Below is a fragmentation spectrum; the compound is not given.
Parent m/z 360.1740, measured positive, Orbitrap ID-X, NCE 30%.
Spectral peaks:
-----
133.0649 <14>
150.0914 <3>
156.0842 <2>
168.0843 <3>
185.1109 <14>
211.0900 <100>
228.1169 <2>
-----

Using [M+H]+, the arithmetic 360.1740 - 1.0073 gives 359.1667 Da for M.
32 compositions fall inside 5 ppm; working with C19H25N3O2S (-0.1 ppm; RDBE 9).
Consistent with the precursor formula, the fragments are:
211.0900 C10H15N2OS+, loss of C9H11NO
185.1109 C9H17N2S+, loss of C10H9NO2
150.0914 C9H12NO+, loss of C10H14N2OS
133.0649 C9H9O+, loss of C10H17N3OS
What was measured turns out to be CC(C)(C)c1nc(CCNC(=O)NC2c3ccccc3CC2O)cs1, i.e. C19H25N3O2S.
